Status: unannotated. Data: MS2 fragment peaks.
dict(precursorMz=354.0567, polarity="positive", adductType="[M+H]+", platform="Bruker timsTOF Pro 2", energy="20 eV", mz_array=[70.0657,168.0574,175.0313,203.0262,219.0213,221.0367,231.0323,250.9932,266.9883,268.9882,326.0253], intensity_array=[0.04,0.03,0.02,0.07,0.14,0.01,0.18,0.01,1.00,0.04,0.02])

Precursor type [M+H]+; M(neutral) = 354.0567 - 1.0073 = 353.0494 Da.
121 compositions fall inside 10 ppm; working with C16H16ClNO4S (+1.6 ppm; RDBE 9).
Explained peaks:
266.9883 C12H8ClO3S+, loss of C4H9NO
203.0262 C12H8ClO+, loss of C4H9NO3S
70.0657 C4H8N+, loss of C12H9ClO4S
Result: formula C16H16ClNO4S, SMILES O(c1ccc(S(=O)(=O)NC2CCOC2)cc1)c1ccccc1Cl
